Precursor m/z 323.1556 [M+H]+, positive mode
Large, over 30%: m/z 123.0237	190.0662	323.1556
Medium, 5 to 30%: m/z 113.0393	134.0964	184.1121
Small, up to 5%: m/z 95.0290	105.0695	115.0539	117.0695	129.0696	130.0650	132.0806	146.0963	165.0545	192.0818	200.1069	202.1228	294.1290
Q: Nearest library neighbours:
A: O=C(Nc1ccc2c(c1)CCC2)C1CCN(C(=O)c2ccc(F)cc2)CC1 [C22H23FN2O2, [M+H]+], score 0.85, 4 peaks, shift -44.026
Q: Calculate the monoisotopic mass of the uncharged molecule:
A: 322.1481
Q: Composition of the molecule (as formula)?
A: C20H19FN2O
Q: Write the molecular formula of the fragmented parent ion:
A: C20H20FN2O+
Q: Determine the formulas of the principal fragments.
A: 190.0662 C11H9FNO+; 184.1121 C13H14N+; 134.0964 C9H12N+; 132.0806 C9H10N+; 123.0237 C7H4FO+
Q: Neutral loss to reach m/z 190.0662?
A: C9H11N
Q: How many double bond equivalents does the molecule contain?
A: 12
Q: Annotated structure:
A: O=C(NCC#CCN1CCc2ccccc2C1)c1cccc(F)c1
Q: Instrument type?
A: Orbitrap ID-X
Q: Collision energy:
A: NCE 20/30/60 merged
